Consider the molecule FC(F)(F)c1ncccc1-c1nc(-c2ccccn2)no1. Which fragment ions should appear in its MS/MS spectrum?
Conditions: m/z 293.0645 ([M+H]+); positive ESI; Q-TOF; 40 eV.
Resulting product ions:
146.022 999
174.017 447
96.026 103
121.041 44
78.035 38
Ion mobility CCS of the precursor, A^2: 159.0
